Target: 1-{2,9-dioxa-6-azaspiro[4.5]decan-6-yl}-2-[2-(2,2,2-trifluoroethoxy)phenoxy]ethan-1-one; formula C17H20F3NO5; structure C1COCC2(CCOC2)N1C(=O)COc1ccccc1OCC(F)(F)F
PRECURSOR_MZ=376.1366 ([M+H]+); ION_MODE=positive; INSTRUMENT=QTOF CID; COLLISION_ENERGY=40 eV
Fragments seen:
82.0662; 8,
83.0503; 12,
85.0893; 6,
96.0817; 7,
98.0614; 15,
99.0690; 40,
110.0608; 10,
111.0685; 8,
112.0767; 44,
113.0845; 61,
122.0372; 17,
126.0922; 8,
128.0717; 30,
140.0716; 78,
141.0793; 41,
154.0874; 100,
168.1026; 8,
185.1057; 55,
205.0482; 19,
376.1386; 9
CCS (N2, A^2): 176.2
